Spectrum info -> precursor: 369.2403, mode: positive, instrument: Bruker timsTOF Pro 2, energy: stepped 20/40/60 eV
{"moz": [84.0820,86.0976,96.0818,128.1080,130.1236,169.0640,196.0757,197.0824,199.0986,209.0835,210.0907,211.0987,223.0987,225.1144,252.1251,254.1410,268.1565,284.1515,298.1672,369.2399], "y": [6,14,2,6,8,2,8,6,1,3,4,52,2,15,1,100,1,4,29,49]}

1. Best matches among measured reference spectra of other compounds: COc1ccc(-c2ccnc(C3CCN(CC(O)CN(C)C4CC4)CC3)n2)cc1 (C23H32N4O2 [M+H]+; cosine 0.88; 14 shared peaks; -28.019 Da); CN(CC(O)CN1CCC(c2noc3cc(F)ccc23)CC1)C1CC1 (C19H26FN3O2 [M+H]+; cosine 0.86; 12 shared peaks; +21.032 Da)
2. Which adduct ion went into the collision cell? [M+H]+
3. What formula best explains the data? C20H28N6O
4. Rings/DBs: 10
5. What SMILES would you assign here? CN(CC(O)CN1CCC(c2nccc(-c3cncnc3)n2)CC1)C1CC1
